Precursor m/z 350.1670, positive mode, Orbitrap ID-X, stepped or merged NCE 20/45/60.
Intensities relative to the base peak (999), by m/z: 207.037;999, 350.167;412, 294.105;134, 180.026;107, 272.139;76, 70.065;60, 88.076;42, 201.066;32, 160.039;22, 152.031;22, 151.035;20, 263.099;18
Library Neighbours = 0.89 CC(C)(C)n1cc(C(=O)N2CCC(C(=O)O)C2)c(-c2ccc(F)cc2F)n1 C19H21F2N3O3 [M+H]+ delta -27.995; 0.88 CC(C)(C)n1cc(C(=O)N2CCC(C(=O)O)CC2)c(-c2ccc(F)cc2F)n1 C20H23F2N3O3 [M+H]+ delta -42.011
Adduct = [M+H]+
Neutral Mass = 349.1602
Formula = C18H21F2N3O2
Smiles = CC(C)(C)n1cc(C(=O)N2CC(C)(O)C2)c(-c2ccc(F)cc2F)n1
